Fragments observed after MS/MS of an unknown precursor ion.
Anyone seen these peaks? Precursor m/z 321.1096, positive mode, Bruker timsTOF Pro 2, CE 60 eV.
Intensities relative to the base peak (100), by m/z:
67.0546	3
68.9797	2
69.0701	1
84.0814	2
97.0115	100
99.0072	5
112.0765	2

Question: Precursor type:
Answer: [M+H]+
Question: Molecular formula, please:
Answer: C16H20N2OS2
Question: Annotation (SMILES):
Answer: NC1CCC(C(=O)N(Cc2cccs2)Cc2cccs2)C1
Question: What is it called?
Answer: 3-amino-N,N-bis[(thiophen-2-yl)methyl]cyclopentane-1-carboxamide
